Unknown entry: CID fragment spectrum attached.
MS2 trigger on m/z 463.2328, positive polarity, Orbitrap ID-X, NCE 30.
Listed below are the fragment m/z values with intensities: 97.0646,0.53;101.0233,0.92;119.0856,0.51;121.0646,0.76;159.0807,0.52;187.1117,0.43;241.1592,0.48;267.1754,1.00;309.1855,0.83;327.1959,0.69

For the [M+H]+ case the neutral comes to 463.2328 - 1.0073 = 462.2255 Da.
Candidates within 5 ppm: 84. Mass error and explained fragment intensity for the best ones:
C20H31N8O3P -0.3 ppm, 100%
C25H34O8 +0.3 ppm, 100%
C19H27FN10O3 +0.8 ppm, 100%
C26H38O3S2 -1.5 ppm, 100%
Candidate C25H34O8 preferred (+0.3 ppm, RDBE 9); candidates such as C26H38O3S2 achieve the same coverage only with more heteroatom kinds.
Main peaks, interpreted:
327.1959 C21H27O3+, loss of C4H8O5
309.1855 C21H25O2+, loss of C4H10O6
267.1754 C19H23O+, loss of C6H12O7
241.1592 C17H21O+, loss of C8H14O7
159.0807 C11H11O+, loss of C14H24O7
121.0646 C8H9O+, loss of C17H26O7
119.0856 C9H11+, loss of C16H24O8
101.0233 C4H5O3+, loss of C21H30O5
97.0646 C6H9O+, loss of C19H26O7
We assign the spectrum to hydrocortisone hemisuccinate, formula C25H34O8, SMILES CC12CCC(=O)C=C1CCC1C2C(O)CC2(C)C1CCC2(O)C(=O)COC(=O)CCC(=O)O.
